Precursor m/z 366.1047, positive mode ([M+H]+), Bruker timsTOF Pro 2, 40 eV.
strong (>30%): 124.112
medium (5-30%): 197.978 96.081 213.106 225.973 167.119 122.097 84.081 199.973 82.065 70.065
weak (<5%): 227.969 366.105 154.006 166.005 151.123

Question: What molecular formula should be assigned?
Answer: C17H20ClN3O2S
Question: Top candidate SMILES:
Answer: C1CC(NC(=O)CSc2nc3cc(Cl)ccc3o2)CCN1C1CC1
